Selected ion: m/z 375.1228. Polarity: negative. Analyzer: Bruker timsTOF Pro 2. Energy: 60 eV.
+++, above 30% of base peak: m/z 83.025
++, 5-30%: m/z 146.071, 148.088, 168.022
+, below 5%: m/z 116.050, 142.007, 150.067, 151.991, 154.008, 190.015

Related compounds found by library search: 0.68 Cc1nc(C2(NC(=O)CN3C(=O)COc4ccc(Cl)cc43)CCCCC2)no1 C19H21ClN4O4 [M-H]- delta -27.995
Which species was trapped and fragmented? [M-H]-
Neutral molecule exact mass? 376.1302
Which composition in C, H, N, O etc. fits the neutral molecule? C18H21ClN4O3
Unsaturation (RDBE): 10
Groups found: amide; aniline nitrogen; benzene ring; aryl chloride
Write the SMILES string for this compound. Cc1nc(C2(NC(=O)CN3CCOc4ccc(Cl)cc43)CCCC2)no1
